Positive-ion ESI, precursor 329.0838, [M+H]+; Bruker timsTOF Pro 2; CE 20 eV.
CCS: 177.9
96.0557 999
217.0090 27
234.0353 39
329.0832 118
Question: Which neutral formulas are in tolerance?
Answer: C13H17ClN4O2S (+1.4 ppm), C9H18FN4O4PS (-1.6 ppm), C18H14ClFN2O (-4.1 ppm); 89 CHNOPSFCl formulas within 10 ppm
Question: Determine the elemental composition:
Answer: C13H17ClN4O2S
Question: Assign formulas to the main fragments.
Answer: 234.0353 C9H13ClNO2S+; 96.0557 C4H6N3+
Question: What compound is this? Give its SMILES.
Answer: CC(C)c1ccc(Cl)c(S(=O)(=O)NC(C)c2nc[nH]n2)c1
